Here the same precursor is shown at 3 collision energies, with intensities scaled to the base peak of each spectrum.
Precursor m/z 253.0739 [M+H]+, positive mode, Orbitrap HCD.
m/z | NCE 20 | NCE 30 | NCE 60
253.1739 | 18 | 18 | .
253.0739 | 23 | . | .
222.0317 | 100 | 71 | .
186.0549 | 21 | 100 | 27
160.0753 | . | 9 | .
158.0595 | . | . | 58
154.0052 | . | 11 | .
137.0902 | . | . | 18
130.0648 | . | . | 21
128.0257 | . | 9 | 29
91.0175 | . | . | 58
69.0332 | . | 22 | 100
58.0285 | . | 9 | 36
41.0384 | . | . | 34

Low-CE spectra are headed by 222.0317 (C11H9ClNO2+); high-CE spectra are headed by 69.0332 (C4H5O+).
Formula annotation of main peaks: 222.0317 C11H9ClNO2+; 186.0549 C11H8NO2+; 158.0595 C10H8NO+; 154.0052 C7H5ClNO+; 130.0648 C9H8N+; 128.0257 C6H7ClN+; 69.0332 C4H5O+; 58.0285 C2H4NO+
Molecular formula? C12H13ClN2O2
Structure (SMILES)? CNC(=O)c1ccc(Cl)c(NC(=O)C2CC2)c1
